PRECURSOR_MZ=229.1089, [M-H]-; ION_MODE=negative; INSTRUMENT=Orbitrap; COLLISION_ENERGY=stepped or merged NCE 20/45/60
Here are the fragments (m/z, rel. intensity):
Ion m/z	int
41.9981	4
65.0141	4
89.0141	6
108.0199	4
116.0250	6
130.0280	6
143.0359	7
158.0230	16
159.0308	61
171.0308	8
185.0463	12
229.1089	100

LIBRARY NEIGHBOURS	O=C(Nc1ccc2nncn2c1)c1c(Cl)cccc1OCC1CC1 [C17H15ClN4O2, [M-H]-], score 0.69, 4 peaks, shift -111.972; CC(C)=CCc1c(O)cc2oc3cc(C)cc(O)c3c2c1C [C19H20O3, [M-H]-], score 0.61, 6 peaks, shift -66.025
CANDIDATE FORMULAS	C12H22S2 (-0.5 ppm), C12H14N4O (-2.5 ppm), C7H14F4N4 (+3.1 ppm), C11H18O5 (+3.3 ppm)
FORMULA	C12H14N4O
PRECURSOR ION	C12H13N4O-
FRAGMENTS	185.0463 C9H5N4O-; 171.0308 C8H3N4O-; 159.0308 C7H3N4O-; 158.0230 C7H2N4O-; 143.0359 C7H3N4-; 130.0280 C6H2N4-; 41.9981 CNO-
CLASS	Organoheterocyclic compounds > Imidazopyrazines
NAME	Tirasemtiv
SMILES	C#Cc1cnc2[nH]c(=O)n(C(CC)CC)c2n1
